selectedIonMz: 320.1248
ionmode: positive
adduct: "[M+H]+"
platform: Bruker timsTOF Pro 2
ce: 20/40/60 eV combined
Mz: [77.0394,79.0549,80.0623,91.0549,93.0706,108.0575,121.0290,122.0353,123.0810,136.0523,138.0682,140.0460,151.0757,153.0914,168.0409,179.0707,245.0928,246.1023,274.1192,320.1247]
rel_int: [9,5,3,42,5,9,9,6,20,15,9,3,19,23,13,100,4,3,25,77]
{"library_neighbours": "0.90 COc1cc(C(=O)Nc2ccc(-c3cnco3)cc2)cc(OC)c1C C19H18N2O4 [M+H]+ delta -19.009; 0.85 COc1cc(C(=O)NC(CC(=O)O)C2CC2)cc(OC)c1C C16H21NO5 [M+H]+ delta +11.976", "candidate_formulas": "C10H20F3N3O3S (-0.7 ppm), C15H17N3O5 (+2.2 ppm), C14H18N5O2P (-7.2 ppm); 48 CHNOPSFCl formulas within 10 ppm", "formula": "C15H17N3O5", "fragments": "274.1192 C14H16N3O3+, 179.0707 C10H11O3+, 168.0409 C6H6N3O3+, 153.0914 C9H13O2+, 151.0757 C9H11O2+, 136.0523 C6H6N3O+, 123.0810 C8H11O+, 91.0549 C7H7+", "diagnostic_ions": "77.0394 = phenyl", "smiles": "COc1cc(C(=O)Nc2cnn(CC(=O)O)c2)cc(OC)c1C"}
